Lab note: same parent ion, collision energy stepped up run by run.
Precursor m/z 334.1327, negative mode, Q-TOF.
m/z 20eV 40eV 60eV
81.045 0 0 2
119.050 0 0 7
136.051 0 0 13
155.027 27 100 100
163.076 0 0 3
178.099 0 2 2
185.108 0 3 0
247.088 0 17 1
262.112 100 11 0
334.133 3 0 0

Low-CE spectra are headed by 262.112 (C14H17ClN3-); high-CE spectra are headed by 155.027 (C8H8ClO-).
adduct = [M-H]-
fragments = 262.112 C14H17ClN3-, 155.027 C8H8ClO-, 136.051 C6H6N3O-
formula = C17H22ClN3O2
smiles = Cc1cc(OC(C)C(=O)Nc2c(C)nn(C)c2C)cc(C)c1Cl
